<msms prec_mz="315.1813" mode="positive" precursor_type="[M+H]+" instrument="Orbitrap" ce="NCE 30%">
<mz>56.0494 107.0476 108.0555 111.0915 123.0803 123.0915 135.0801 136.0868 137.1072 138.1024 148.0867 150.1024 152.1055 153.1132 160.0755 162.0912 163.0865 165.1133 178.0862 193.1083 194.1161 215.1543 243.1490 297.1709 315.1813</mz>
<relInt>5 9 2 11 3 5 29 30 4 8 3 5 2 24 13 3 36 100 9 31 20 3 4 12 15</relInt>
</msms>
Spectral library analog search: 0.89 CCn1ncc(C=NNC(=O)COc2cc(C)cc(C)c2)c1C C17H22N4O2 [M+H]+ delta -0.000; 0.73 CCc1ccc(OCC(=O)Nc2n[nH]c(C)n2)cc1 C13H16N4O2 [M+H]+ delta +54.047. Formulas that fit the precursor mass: C17H22N4O2 (-0.8 ppm), C12H23ClN8 (+1.9 ppm), C14H23FN4O3 (-4.4 ppm); 16 CHNOPSFCl formulas within 5 ppm. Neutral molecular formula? C17H22N4O2. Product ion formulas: 193.1083 C9H13N4O+, 165.1133 C8H13N4+, 163.0865 C9H11N2O+. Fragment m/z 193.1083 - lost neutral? C8H10O. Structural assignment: CCn1cc(C=NNC(=O)COc2cccc(C)c2C)c(C)n1.
